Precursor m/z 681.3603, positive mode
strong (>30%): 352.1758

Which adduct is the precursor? [2M+Na]+. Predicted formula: C17H23N5O2. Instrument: Bruker timsTOF Pro 2. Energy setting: 20 eV. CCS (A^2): 249.7.
